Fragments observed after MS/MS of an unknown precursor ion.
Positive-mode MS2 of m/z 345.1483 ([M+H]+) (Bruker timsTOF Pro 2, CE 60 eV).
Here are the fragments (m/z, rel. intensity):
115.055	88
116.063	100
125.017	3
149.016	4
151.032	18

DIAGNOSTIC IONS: 125.017 = chlorobenzyl
FORMULA: C18H21ClN4O
SMILES: C1(C(=O)N2CCCC(Cn3cncn3)C2)(c2ccc(Cl)cc2)CC1
